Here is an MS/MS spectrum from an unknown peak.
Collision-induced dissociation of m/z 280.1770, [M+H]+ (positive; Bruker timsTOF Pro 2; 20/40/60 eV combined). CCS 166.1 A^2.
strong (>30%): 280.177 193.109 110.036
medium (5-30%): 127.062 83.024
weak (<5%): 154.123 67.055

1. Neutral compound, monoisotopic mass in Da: 279.1695
2. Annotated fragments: 193.109 C9H13N4O+, 127.062 C4H7N4O+, 110.036 C4H4N3O+, 67.055 C5H7+
3. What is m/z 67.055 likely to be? C5H7+
4. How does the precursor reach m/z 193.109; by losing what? C4H9NO
5. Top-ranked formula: C13H21N5O2
6. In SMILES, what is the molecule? Cn1ncc(C(=O)NC2CCCC2N2CCC(O)C2)n1
